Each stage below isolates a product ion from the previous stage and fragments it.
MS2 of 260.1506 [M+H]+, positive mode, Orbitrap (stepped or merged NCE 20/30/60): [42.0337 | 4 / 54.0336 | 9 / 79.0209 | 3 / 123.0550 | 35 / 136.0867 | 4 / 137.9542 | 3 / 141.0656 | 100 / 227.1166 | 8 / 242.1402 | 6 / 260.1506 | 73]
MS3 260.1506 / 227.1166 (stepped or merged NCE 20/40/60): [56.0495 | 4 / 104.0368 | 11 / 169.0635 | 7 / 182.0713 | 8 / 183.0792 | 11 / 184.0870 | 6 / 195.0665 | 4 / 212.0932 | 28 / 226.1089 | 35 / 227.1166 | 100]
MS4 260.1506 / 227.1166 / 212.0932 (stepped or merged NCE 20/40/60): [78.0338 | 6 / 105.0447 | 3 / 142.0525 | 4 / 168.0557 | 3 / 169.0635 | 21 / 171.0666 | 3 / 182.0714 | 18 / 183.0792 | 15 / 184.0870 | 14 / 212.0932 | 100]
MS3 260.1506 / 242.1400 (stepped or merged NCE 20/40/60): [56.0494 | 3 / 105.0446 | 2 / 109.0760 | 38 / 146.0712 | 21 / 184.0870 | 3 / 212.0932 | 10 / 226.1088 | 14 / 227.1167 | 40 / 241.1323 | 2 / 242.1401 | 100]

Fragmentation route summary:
C13H18N5O+, minus CH5O gives C12H13N5+, minus CH3 gives C11H10N5+
C13H18N5O+, minus H2O gives C13H16N5+
FORMULA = C13H17N5O
SMILES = Cc1cc(C(=O)Nc2cccnc2N(C)C)nn1C
